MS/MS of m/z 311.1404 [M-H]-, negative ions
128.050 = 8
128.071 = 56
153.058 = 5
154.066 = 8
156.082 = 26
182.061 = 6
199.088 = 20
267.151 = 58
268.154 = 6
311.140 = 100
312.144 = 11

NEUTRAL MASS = 312.1474
FORMULA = C18H20N2O3
FRAGMENTS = 267.151 C17H19N2O-; 199.088 C12H11N2O-; 182.061 C12H8NO-; 156.082 C11H10N-; 154.066 C11H8N-; 128.071 C6H10NO2-; 128.050 C9H6N-
SMILES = c1cccc2c(CCC(=O)N3CC(C)C(C(=O)O)C3)ccnc12
NAME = rac-(3R,4R)-4-methyl-1-[3-(quinolin-4-yl)propanoyl]pyrrolidine-3-carboxylic acid
INSTRUMENT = Bruker timsTOF Pro 2
COLLISION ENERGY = 20/40/60 eV combined
CCS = 178.7
